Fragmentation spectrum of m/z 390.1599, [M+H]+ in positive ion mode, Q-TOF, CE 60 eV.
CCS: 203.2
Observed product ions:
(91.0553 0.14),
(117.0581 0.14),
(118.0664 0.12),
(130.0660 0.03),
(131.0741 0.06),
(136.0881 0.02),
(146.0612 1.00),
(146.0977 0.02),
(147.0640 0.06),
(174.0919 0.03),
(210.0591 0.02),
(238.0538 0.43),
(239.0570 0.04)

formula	C18H23N5O3S
smiles	n1nc(CNC(=O)c2ccc(N3CCCS3(=O)=O)cc2C)n2c1CCCC2
